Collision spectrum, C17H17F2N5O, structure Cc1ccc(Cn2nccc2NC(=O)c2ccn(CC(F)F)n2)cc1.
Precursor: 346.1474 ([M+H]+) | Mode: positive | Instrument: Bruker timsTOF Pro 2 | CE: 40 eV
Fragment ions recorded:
- Dominant: 105.0705
- Intermediate: 159.0367 [C6H5F2N2O+]; 79.0548; 77.0391 [C6H5+]
- Minor: 103.0548
